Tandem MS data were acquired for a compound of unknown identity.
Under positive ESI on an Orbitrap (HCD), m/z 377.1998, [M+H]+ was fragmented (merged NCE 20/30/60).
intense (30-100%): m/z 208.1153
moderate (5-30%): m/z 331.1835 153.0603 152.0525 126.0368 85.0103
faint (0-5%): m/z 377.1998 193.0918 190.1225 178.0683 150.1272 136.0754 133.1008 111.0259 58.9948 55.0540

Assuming [M+H]+, what neutral mass results? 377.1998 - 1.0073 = 376.1925 Da.
There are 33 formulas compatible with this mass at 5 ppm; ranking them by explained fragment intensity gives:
C19H28N4O2S -2.1 ppm, 100%
C12H25FN10OS +2.0 ppm, 97%
C14H29ClN8S +0.2 ppm, 96%
C12H28N10S2 -3.9 ppm, 94%
C17H27F3N4S +4.4 ppm, 94%
Top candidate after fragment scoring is C19H28N4O2S at -2.1 ppm with RDBE 8.
Product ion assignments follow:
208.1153 C12H18NS+, loss of C7H11N3O2
193.0918 C11H15NS+, loss of C8H14N3O2
153.0603 C8H11NS+, loss of C11H18N3O2
152.0525 C8H10NS+, loss of C11H19N3O2
126.0368 C6H8NS+, loss of C13H21N3O2
Parts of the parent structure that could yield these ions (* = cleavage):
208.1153 *Cc1nc2c(s1)C(C)(C)CC(C)(C)C2
193.0918 *c1nc2c(s1)C(C)(C)CC(C)(C)C2
The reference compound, CC1(C)Cc2nc(Cn3cc(C4(O)CCOCC4)nn3)sc2C(C)(C)C1, has the formula C19H28N4O2S.
